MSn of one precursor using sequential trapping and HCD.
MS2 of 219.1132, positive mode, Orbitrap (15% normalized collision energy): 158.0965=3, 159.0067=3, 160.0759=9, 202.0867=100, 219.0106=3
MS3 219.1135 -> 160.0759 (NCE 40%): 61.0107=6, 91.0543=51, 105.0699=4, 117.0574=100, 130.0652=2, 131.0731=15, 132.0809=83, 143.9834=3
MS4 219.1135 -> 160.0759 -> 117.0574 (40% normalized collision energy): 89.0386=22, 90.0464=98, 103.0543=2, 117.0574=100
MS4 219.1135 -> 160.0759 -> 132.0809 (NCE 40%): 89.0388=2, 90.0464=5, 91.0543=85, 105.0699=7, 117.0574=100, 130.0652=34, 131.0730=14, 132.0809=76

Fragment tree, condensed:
C12H15N2O2+ -(C2H5NO)-> C10H10NO+ -(C2H3O)-> C8H7N+
C12H15N2O2+ -(C2H5NO)-> C10H10NO+ -(CO)-> C9H10N+
Adduct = [M+H]+
Formula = C12H14N2O2
Class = Indolyl carboxylic acids and derivatives
Smiles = Cn1cc(CC(N)C(=O)O)c2ccccc21
Name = 1-Methyl-L-tryptophan
